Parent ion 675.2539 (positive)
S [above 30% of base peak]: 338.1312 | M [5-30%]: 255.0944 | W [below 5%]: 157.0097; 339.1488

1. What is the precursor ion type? [2M+H]+
2. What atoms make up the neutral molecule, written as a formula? C16H17F2N3O3
3. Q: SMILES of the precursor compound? Cc1cc(CN2CCN(C(=O)c3c(F)ccc(O)c3F)CC2)on1
4. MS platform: Bruker timsTOF Pro 2
5. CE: 40 eV
6. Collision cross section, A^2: 234.5
